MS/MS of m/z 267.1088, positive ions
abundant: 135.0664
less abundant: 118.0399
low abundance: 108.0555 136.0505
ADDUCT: [M+H]+
NEUTRAL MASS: 266.1015
FORMULA: C11H14N4O4
FRAGMENTS: 135.0664 C6H7N4+, 118.0399 C6H4N3+
NEUTRAL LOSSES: C5H8O4 (an anhydropentose) to 135.0664
GROUPS: alcohol, pyrimidine
SMILES: Nc1ncnc2c1ccn2C1OC(CO)C(O)C1O
NAME: tubercidin
MAIN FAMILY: Streptomycetaceae
INSTRUMENT: Orbitrap ID-X
COLLISION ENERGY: NCE 60
